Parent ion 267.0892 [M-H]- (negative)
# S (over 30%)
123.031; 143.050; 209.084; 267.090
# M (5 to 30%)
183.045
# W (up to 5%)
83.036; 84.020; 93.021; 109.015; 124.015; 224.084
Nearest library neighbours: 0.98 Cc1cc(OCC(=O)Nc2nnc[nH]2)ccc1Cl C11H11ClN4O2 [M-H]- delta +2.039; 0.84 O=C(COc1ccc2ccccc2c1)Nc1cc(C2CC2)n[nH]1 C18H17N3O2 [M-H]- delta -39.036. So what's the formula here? C14H12N4O2. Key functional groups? amide; benzene ring. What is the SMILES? O=C(COc1cccc2ccccc12)Nc1nnc[nH]1. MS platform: Bruker timsTOF Pro 2. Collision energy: 20 eV. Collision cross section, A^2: 164.2.
